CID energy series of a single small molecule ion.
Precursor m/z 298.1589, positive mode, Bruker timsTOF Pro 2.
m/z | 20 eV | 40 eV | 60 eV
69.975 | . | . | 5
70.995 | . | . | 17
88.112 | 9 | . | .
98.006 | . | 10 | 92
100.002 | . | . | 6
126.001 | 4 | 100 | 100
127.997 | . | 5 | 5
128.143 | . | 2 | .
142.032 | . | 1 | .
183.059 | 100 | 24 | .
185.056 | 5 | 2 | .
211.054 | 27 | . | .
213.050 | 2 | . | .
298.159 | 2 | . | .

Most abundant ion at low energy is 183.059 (C8H11N2OS+); at high energy it is 126.001 (C5H4NOS+).
{"adduct": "[M+H]+", "fragments": "211.054 C9H11N2O2S+; 183.059 C8H11N2OS+; 126.001 C5H4NOS+; 98.006 C4H4NS+", "formula": "C14H23N3O2S", "smiles": "Cc1cc(C(=O)NC(C)(C)C(=O)NCC(C)(C)C)ns1"}
